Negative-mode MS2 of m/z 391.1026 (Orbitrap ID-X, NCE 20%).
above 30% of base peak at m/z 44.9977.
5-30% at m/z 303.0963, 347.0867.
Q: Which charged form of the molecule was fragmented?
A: [M+HCOO]-
Q: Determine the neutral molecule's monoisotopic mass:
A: 346.1041
Q: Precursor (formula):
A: C18H14F3N4O3-
Q: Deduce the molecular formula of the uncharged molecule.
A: C17H13F3N4O
Q: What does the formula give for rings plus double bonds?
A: 12
Q: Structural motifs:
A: amide; benzene ring; aryl fluoride
Q: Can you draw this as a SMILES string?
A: O=C(NCc1ccc(F)cc1F)c1cn(Cc2ccc(F)cc2)nn1
Q: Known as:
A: N-[(2,4-difluorophenyl)methyl]-1-[(4-fluorophenyl)methyl]-1H-1,2,3-triazole-4-carboxamide
